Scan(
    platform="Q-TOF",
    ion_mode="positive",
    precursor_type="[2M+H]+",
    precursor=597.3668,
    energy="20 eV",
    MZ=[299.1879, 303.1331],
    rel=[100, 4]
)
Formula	C17H22N4O
Precursor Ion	C34H45N8O2+
Fragments	299.1879 C17H23N4O+
